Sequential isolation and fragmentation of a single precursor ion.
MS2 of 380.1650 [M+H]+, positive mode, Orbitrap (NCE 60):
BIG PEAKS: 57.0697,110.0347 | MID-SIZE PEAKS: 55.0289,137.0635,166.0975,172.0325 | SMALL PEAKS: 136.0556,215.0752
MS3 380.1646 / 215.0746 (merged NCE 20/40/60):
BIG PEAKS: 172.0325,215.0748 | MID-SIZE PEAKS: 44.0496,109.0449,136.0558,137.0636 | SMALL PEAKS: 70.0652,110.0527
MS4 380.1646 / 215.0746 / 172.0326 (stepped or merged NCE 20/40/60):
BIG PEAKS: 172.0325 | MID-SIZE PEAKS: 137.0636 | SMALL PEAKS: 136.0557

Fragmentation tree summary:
C18H24ClFN5O+, minus C8H11N3O gives C10H13ClFN2+, minus C2H5N gives C8H8ClFN+
What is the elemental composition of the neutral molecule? C18H23ClFN5O. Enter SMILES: CC(C)Cn1cc(NC(=O)N2CCN(c3ccc(F)cc3Cl)CC2)cn1.
